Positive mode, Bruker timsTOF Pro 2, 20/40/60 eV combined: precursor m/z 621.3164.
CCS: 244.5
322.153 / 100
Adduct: [2M+Na]+
Formula: C17H21N3O2
Precursor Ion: C34H42N6NaO4+
Fragments: 322.153 C17H21N3NaO2+
Smiles: Cc1cc(CN(C)C(=O)NCC2(c3ccccc3)CC2)no1
